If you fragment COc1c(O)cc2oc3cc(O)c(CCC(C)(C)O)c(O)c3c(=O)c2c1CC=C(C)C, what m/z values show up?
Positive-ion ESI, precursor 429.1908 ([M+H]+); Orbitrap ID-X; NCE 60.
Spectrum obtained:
m/z 271.0602   0.35; 284.0318   0.54; 297.0394   0.33; 299.0551   1.00; 307.0603   0.26; 322.0835   0.25; 337.1070   0.31; 355.1173   0.32
